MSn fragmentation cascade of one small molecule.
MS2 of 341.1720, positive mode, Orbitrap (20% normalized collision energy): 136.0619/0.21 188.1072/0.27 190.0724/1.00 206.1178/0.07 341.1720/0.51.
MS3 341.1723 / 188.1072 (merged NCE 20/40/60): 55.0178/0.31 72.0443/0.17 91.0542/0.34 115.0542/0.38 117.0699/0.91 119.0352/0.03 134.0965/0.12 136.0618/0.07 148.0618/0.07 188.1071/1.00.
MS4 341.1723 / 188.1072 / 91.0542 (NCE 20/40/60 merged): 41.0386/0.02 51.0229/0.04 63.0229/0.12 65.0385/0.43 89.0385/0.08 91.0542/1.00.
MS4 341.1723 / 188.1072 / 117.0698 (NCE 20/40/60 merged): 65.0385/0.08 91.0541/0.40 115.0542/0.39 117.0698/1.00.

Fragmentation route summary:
C17H21N6O2+, minus C5H7N5O gives C12H14NO+, minus C5H7NO gives C7H7+
C17H21N6O2+, minus C5H7N5O gives C12H14NO+, minus C3H5NO gives C9H9+
Question: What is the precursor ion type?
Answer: [M+H]+
Question: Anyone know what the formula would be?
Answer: C17H20N6O2
Question: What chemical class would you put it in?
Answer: Organic acids and derivatives > Carboxylic acids and derivatives
Question: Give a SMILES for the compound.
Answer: c12ncnc(NCCC(=O)NC(CO)Cc3ccccc3)c1[nH]cn2
